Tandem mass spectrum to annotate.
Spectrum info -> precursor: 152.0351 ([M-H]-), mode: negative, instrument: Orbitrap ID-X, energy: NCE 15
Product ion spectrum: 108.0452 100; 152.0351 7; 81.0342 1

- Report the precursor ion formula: C7H6NO3-
- What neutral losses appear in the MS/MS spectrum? CO2 (carbon dioxide) to 108.0452
- Anyone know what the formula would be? C7H7NO3
- What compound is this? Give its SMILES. Cn1c(C(=O)O)cccc1=O
